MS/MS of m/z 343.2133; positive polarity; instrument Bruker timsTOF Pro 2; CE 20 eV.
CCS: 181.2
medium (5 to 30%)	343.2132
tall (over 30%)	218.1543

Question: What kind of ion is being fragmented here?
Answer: [M+H]+
Question: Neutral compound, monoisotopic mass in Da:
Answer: 342.2056
Question: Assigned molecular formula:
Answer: C19H26N4O2
Question: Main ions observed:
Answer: 218.1543 C14H20NO+
Question: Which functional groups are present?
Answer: methoxy; tertiary amine; benzene ring; piperidine
Question: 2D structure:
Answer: N1(Cc2nnc3n2CCOC3)CC(C)CCC1c1ccccc1OC
